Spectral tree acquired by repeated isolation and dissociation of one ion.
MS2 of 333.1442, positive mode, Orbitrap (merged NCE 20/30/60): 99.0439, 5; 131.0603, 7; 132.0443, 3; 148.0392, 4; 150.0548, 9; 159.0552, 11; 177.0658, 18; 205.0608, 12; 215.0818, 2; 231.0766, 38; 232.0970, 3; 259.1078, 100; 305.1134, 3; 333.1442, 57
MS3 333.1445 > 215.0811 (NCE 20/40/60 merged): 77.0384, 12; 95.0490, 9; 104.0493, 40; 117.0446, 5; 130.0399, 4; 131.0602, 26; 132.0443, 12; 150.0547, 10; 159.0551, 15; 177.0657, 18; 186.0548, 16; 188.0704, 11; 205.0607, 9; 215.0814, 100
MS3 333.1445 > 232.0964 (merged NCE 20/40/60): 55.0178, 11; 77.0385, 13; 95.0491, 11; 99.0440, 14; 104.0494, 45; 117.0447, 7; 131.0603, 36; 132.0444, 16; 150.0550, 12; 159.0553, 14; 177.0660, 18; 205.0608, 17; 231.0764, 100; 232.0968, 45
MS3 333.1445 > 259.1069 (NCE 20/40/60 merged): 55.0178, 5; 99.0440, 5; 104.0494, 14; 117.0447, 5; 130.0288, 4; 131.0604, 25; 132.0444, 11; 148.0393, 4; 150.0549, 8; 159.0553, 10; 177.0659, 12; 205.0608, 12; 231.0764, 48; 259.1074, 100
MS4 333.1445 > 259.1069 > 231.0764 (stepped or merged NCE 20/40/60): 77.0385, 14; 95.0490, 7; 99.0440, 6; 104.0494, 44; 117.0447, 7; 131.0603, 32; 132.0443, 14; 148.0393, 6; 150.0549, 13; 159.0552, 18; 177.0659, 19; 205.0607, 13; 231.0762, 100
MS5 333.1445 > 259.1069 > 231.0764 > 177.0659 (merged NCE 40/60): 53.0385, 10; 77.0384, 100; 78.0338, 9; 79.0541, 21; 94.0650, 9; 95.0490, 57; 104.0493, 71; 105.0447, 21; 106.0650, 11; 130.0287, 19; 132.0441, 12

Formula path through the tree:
C17H21N2O5+ -(C5H10O3)-> C12H11N2O2+
C17H21N2O5+ -(C4H7NO2)-> C13H14NO3+
C17H21N2O5+ -(C3H6O2)-> C14H15N2O3+ -(C2H4)-> C12H11N2O3+ -(C3H2O)-> C9H9N2O2+
Adduct: [M+H]+
Formula: C17H20N2O5
Smiles: CCOC(=O)C(CC)c1cc2n(c(=O)c1C#N)CCC21OCCO1
